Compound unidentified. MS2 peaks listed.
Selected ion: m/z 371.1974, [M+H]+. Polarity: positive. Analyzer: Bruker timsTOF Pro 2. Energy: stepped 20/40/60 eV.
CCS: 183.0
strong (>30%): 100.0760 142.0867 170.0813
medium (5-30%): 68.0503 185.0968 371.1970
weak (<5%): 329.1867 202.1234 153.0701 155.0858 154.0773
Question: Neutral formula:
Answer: C21H26N2O4
Question: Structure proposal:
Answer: COc1ccc2ccccc2c1CCNC(=O)C1CC(OC)CN1C(C)=O
Question: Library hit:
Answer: (2R,4S)-1-acetyl-4-methoxy-N-[2-(2-methoxynaphthalen-1-yl)ethyl]pyrrolidine-2-carboxamide
